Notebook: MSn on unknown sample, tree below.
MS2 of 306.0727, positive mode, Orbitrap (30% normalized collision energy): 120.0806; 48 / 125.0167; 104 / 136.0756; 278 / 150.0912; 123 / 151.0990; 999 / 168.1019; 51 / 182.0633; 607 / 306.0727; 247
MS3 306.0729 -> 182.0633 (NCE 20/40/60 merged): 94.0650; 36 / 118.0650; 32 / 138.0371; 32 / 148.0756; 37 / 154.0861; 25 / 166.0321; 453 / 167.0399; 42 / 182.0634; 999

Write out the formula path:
C14H16N3OS2+ -(C5H4N2S)-> C9H12NOS+
Precursor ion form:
[M+H]+
What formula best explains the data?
C14H15N3OS2
SMILES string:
COc1c(C)cnc(CSc2nc3sccc3[nH]2)c1C
